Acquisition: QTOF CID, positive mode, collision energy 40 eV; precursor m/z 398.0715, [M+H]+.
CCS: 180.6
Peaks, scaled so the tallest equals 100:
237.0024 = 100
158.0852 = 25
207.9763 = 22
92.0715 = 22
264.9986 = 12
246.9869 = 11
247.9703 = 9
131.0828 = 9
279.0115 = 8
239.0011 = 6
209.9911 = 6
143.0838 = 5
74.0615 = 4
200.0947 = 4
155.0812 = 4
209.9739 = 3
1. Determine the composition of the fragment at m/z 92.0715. C3H10NO2+
2. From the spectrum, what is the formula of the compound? C16H20BrN3O4
3. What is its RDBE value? 8
4. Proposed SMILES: CC(=O)NC(Cc1c[nH]c2ccc(Br)cc12)C(=O)NC(CO)CO
